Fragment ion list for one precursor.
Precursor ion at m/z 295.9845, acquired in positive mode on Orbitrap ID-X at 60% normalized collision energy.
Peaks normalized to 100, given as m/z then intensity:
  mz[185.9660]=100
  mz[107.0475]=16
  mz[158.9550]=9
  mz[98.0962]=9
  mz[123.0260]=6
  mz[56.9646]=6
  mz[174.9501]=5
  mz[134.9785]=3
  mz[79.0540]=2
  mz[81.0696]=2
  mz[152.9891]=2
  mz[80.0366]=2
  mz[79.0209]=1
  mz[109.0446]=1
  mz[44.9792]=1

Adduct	[M+H-H2O]+
Formula	C11H12BrN3OS
Smiles	OC(CCNc1ncc(Br)cn1)c1ccsc1
